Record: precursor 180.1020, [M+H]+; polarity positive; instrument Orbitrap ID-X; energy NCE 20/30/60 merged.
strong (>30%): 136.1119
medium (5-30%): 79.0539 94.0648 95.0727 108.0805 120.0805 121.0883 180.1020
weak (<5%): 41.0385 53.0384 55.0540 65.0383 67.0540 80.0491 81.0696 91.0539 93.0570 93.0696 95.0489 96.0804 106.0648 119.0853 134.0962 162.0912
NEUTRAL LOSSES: CO2 (carbon dioxide) to 136.1119
FORMULA: C10H13NO2
SMILES: Cc1cc(C(=O)O)c(C)n1C1CC1
